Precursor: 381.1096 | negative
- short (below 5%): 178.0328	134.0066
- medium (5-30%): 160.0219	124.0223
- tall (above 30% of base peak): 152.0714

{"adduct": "[M-H]-", "formula": "C18H20F2N2O3S", "fragments": "152.0714 C8H10NO2-; 124.0223 C6H6NS-", "smiles": "O=C(CCN1C(=O)C2CCCCC2C1=O)Nc1ccccc1SC(F)F", "instrument": "Bruker timsTOF Pro 2", "collision_energy": "60 eV", "ccs": "192.3"}
